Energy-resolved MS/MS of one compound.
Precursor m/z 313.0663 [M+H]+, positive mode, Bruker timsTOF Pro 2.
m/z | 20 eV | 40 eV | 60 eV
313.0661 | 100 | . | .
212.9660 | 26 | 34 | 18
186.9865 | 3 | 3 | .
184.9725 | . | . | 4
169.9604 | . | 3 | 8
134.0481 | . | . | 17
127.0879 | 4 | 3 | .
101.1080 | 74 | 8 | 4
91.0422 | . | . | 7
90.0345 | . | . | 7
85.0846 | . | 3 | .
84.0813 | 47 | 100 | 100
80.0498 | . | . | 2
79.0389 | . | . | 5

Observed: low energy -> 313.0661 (C12H18BrN4O+) base peak; high energy -> 84.0813 (C5H10N+) base peak.
Formula: C12H17BrN4O
Smiles: Cc1ncc(Br)cc1NC(=O)NC1CCCNC1
Name: 3-(5-bromo-2-methylpyridin-3-yl)-1-[(3S)-piperidin-3-yl]urea
